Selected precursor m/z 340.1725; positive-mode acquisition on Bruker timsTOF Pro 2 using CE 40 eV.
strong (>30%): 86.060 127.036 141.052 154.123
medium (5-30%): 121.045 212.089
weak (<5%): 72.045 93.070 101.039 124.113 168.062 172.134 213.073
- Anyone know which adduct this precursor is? [M+H]+
- So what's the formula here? C18H23F2NO3
- Which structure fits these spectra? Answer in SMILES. O=C(CCc1ccc(F)cc1F)N1CCOCC1C1CCCC1O
